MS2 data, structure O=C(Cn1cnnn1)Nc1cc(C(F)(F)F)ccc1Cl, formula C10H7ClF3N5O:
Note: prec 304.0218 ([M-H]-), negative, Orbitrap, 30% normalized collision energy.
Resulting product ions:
high, over 30%: [186.0164 [C8H3F3NO-] 193.9982 [C7H4ClF3N-] 212.0433 213.0273 240.0382]
mid, 5 to 30%: [276.0148 304.0210 [C10H6ClF3N5O-]]
low, up to 5%: [158.0215 [C7H3F3N-] 166.0101 [C8H2F2NO-] 185.0322 210.0276]
